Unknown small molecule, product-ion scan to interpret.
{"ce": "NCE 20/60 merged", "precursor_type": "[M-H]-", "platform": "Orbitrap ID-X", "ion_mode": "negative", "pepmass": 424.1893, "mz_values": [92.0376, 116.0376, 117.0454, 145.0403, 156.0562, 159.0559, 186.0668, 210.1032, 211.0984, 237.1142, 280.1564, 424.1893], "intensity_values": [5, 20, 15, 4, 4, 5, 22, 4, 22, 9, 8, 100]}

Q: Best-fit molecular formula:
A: C24H23N7O
Q: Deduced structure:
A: c1nc2ccc(C(=O)N3CCN(c4nc(-c5ccccn5)nc5c4CCC5)CC3)cc2[nH]1
